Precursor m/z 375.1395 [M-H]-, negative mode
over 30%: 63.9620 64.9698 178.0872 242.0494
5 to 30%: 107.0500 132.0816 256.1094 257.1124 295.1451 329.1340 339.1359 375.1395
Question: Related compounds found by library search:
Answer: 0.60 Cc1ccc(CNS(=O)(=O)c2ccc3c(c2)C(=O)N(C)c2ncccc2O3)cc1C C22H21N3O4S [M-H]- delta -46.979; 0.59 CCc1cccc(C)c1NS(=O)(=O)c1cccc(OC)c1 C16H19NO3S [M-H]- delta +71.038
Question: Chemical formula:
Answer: C19H24N2O4S
Question: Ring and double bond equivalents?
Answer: 9
Question: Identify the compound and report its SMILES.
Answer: O=C(NCC(=O)N1CCCc2ccccc21)C1CC12CCS(=O)(=O)CC2
Question: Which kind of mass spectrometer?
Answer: Orbitrap ID-X
Question: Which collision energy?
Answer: NCE 30
